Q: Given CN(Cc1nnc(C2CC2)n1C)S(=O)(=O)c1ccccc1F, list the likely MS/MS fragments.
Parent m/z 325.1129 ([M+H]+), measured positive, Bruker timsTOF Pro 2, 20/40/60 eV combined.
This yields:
strong (>30%): 136.0880 325.1146 [C14H18FN4O2S+]
medium (5-30%): 95.0299 [C6H4F+] 122.0724 124.0881 151.0990 158.9921 [C6H4FO2S+]
weak (<5%): 82.0658 165.1146
